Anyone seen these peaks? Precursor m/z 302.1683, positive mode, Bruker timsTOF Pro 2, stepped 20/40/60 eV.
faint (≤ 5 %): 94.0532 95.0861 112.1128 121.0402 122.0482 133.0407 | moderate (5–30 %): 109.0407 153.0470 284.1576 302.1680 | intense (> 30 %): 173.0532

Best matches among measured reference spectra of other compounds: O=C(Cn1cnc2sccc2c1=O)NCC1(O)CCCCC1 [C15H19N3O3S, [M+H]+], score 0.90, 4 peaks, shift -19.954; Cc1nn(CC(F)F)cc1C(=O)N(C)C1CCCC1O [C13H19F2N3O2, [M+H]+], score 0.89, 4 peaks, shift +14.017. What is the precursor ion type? [M+H]+. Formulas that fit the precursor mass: C17H23N3S (-0.8 ppm), C14H21F2N3O2 (+2.8 ppm), C13H26ClF2NO2 (-3.3 ppm), C9H24FN5O3S (+8.7 ppm); 20 CHNOPSFCl formulas within 10 ppm. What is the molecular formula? C14H21F2N3O2. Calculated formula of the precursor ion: C14H22F2N3O2+. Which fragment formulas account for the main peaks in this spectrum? 284.1576 C14H20F2N3O+, 173.0532 C7H7F2N2O+. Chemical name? 1-(2,2-difluoroethyl)-N-[(5,5-dimethyloxolan-2-yl)methyl]-3-methyl-1H-pyrazole-4-carboxamide. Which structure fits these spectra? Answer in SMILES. Cc1nn(CC(F)F)cc1C(=O)NCC1CCC(C)(C)O1.
